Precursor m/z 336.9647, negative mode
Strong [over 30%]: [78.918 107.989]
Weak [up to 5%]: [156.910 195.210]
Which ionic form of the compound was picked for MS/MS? [M-H]-. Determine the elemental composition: C13H11BrN2O2S. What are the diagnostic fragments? 78.918 = bromide. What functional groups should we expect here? amide; benzene ring; thiophene; aryl bromide. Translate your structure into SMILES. O=C(CNC(=O)c1ccc(Br)cc1)Nc1ccsc1. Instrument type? Bruker timsTOF Pro 2. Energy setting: 60 eV. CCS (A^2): 189.9.
